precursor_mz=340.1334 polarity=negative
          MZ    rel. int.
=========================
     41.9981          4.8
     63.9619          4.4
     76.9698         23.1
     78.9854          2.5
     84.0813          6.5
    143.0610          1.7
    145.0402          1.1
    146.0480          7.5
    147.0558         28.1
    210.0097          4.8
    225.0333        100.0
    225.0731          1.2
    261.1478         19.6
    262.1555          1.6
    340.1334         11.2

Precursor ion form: [M-H]-
Calculate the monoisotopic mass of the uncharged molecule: 341.1409
Which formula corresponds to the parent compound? C15H23N3O4S
Key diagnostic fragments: 41.9981 = cyanate
Predicted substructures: aniline nitrogen; sulfonamide; urea; benzene ring
SMILES: CC1CN(C(=O)NCc2cccc(NS(C)(=O)=O)c2)CCCO1
Name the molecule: N-[(3-methanesulfonamidophenyl)methyl]-2-methyl-1,4-oxazepane-4-carboxamide
MS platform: Orbitrap ID-X
CE: NCE 45
